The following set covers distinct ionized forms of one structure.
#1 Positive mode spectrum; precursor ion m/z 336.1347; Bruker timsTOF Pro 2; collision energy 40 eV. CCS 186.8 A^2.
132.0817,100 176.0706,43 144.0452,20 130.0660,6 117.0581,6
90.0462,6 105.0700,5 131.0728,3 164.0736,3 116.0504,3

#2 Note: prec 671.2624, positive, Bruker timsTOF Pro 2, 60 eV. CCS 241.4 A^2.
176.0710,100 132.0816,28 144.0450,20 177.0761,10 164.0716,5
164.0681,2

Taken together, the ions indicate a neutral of 335.1274 from 336.1347 as [M+H]+; 335.1276 from 671.2624 as [2M+H]+.
Formula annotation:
C19H17N3O3
What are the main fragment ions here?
from the [M+H]+ precursor, 176.0706 C10H10NO2+; 144.0452 C9H6NO+; 132.0817 C9H10N+; 130.0660 C9H8N+; 117.0581 C8H7N+
Which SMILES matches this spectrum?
O=C(NCc1ccc(N2CCOC2=O)cc1)c1cc2ccccc2[nH]1
